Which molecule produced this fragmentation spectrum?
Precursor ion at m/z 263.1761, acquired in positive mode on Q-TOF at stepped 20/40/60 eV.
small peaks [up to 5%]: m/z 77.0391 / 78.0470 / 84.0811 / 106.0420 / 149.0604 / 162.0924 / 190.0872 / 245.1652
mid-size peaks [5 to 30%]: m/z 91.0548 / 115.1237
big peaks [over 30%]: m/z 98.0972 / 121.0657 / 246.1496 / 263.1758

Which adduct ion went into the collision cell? [M+H]+. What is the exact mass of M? 262.1681. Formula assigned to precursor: C15H23N2O2+. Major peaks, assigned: 246.1496 C15H20NO2+, 162.0924 C10H12NO+, 121.0657 C8H9O+, 115.1237 C6H15N2+, 98.0972 C6H12N+, 91.0548 C7H7+, 78.0470 C6H6+, 77.0391 C6H5+. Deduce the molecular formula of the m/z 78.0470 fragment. C6H6+. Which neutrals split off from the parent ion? H3N (ammonia) to 246.1496. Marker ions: 91.0548 = benzyl/tropylium; 84.0811 = tetrahydropyridinium (piperidine type); 77.0391 = phenyl. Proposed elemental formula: C15H22N2O2. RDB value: 6. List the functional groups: amide; methoxy; primary amine; benzene ring; piperidine. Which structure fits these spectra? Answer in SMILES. C1CCC(CN)CN1C(=O)Cc1cccc(OC)c1.
